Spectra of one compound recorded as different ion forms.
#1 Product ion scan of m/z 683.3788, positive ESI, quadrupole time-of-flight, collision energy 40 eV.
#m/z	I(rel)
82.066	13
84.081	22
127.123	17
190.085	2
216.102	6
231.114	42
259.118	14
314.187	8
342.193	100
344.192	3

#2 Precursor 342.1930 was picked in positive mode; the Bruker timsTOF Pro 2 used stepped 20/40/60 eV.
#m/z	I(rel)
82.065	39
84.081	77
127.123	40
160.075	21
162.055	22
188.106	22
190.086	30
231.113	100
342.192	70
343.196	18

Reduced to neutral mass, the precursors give 341.1858 from 683.3788 as [2M+H]+; 341.1857 from 342.1930 as [M+H]+.
formula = C18H23N5O2
fragments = from the [M+H]+ precursor, 162.055 C9H8NO2+; 160.075 C10H10NO+; 84.081 C5H10N+; 82.065 C5H8N+
smiles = Cc1c(C(=O)Nc2ccc3c(c2)CCCO3)nnn1C1CCNCC1
